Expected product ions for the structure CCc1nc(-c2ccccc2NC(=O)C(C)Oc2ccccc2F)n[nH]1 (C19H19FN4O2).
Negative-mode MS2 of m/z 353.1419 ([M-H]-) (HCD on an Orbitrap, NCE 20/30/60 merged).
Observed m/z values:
{"data": [[91.0190, 2, "C6H3O-"], [102.0349, 4, "C7H4N-"], [111.0251, 100, "C6H4FO-"], [141.0463, 2, "C9H5N2-"], [172.0760, 3], [186.0671, 4, "C10H8N3O-"], [187.0990, 19, "C10H11N4-"], [197.0833, 7, "C11H9N4-"], [198.1031, 7], [213.1142, 10, "C12H13N4-"], [241.1090, 68, "C13H13N4O-"], [261.1140, 7, "C16H13N4-"], [279.1246, 3, "C16H15N4O-"], [281.1203, 4, "C16H14FN4-"], [333.1353, 8, "C19H17N4O2-"], [353.1415, 45, "C19H18FN4O2-"]]}
